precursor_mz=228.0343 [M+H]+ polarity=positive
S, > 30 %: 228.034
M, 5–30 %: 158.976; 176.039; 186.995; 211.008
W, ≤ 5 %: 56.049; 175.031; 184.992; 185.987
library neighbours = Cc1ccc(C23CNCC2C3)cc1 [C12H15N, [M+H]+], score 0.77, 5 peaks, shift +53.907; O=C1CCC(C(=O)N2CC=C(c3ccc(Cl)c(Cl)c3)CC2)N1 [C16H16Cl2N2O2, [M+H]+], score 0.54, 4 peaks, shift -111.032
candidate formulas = C5H8F2N3O3P (-0.5 ppm), C11H11Cl2N (+0.7 ppm), C6H8ClF2N3O2 (-1.3 ppm), C10H5N5S (+2.0 ppm), C8H7FN3O2P (+4.5 ppm); 10 CHNOPSFCl formulas within 5 ppm
formula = C11H11Cl2N
fragments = 211.008 C11H9Cl2+, 186.995 C8H7Cl2N+, 176.039 C11H9Cl+
neutral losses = H3N (ammonia) to 211.008
class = Piperidines / Phenylpiperidines
groups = secondary amine; benzene ring; piperidine; pyrrolidine; aryl chloride
name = Amitifadine
smiles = Clc1ccc(C23CNCC2C3)cc1Cl
instrument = Orbitrap ID-X
collision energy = NCE 20
